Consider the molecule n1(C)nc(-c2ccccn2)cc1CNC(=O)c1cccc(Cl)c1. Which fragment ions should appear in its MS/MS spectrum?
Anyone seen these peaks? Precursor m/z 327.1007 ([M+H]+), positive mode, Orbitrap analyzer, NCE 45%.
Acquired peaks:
# Intense, >30%
172.0870 [C10H10N3+]
# Moderate, 5-30%
160.0870 [C9H10N3+]	138.9946 [C7H4ClO+]	130.0652
# Faint, <5%
327.1009 [C17H16ClN4O+]	129.0574
